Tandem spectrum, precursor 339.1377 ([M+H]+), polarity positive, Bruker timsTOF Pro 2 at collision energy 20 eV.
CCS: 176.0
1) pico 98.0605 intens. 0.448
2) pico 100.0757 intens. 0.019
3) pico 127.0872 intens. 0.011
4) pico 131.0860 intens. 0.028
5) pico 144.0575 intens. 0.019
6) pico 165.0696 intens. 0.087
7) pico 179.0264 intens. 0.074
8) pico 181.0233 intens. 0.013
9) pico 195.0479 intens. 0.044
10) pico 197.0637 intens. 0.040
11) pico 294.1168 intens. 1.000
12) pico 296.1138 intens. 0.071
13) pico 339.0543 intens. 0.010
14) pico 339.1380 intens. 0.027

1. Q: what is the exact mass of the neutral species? 338.1300
2. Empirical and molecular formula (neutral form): C16H22N2O4S
3. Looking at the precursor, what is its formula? C16H23N2O4S+
4. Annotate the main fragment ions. 294.1168 C15H20NO3S+; 197.0637 C10H13O2S+; 195.0479 C10H11O2S+; 179.0264 C8H7N2OS+; 98.0605 C5H8NO+
5. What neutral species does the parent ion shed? CH3NO (formamide (or NH3 + CO)) to 294.1168
6. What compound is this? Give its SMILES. CC1OCCN(S(=O)(=O)c2ccc3c(c2)CCCC3)C1C(N)=O
